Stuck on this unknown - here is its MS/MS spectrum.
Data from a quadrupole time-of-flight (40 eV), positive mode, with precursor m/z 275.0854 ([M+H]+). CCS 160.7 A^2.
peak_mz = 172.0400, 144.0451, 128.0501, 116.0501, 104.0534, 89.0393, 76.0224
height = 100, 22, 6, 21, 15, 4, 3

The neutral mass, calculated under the [M+H]+ assumption, is 275.0854 - 1.0073 = 274.0781 Da.
There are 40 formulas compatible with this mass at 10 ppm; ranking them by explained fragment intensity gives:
C14H14N2O2S +1.9 ppm, 100%
C11H15FN2O3S -2.3 ppm, 100%
C7H11FN8OS +7.5 ppm, 100%
C9H15ClN6S +5.0 ppm, 96%
Candidate C14H14N2O2S preferred (+1.9 ppm, RDBE 9); candidates such as C11H15FN2O3S achieve the same coverage only with more heteroatom kinds.
Formulas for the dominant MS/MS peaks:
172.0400 C10H6NO2+, loss of C4H9NS
144.0451 C9H6NO+, loss of C5H9NOS
128.0501 C9H6N+, loss of C5H9NO2S
116.0501 C8H6N+, loss of C6H9NO2S
104.0534 C4H10NS+, loss of C10H5NO2
Annotation: C1CSCCN1C(=O)c1c[nH]c2ccccc2c1=O, C14H14N2O2S
